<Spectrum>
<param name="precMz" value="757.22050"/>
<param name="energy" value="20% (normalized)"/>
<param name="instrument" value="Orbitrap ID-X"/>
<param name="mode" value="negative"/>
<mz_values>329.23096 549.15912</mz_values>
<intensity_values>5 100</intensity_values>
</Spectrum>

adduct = [M+HCOO]-
neutral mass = 712.2215
formula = C32H40O18
fragments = 549.15912 C26H29O13-
np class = Shikimates and Phenylpropanoids; Flavonoids
smiles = O=C1CC(c2ccc(OC3OC(CO)C(O)C(O)C3OC3OCC(O)(CO)C3O)cc2)Oc2cc(OC3OC(CO)C(O)C(O)C3O)ccc21
name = Glucoquiritin apioside
reported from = Glycyrrhiza uralensis, Glycyrrhiza inflata
